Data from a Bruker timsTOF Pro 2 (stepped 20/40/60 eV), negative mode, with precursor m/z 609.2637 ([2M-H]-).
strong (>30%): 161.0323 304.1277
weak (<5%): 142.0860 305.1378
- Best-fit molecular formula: C13H18F3N3O2
- Enter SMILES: CC(C)(C)C(CO)NC(=O)Nc1ccc(C(F)(F)F)nc1
- Best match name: 3-[(2S)-1-hydroxy-3,3-dimethylbutan-2-yl]-1-[6-(trifluoromethyl)pyridin-3-yl]urea
